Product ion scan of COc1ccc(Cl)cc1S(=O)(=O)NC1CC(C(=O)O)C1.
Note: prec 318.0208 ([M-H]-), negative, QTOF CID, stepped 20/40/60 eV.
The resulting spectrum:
BIG PEAKS [over 30%]: 219.984 [C7H7ClNO3S-],140.998
MID-SIZE PEAKS [5 to 30%]: 318.021 [C12H13ClNO5S-],77.966 [NO2S-]
SMALL PEAKS [up to 5%]: 220.982,111.000 [C6H4Cl-]
CCS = 173.5
